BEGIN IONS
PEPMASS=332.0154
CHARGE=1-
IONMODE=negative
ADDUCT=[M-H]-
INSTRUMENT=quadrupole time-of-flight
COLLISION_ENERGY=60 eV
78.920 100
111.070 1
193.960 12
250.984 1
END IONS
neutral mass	333.0225
formula	C13H12BrN5O
diagnostic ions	78.920 = bromide
smiles	CN(Cc1nnc[nH]1)C(=O)c1cc2cc(Br)ccc2[nH]1
